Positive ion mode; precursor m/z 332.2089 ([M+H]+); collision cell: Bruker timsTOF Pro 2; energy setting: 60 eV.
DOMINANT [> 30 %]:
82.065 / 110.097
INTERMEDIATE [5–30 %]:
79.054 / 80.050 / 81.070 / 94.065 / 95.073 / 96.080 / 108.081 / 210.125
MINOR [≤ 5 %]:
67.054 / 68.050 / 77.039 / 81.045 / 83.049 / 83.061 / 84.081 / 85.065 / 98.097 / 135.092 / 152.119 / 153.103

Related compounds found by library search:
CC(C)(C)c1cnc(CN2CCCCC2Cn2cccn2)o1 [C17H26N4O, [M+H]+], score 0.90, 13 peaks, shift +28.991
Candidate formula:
C17H25N5O2
Product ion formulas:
210.125 C10H16N3O2+; 110.097 C7H12N+; 108.081 C7H10N+; 95.073 C6H9N+; 94.065 C6H8N+; 82.065 C5H8N+; 81.070 C6H9+; 79.054 C6H7+
Q: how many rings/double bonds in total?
8
Deduced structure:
c1cnn(CC2CCCCN2Cc2noc(C3CCOCC3)n2)c1
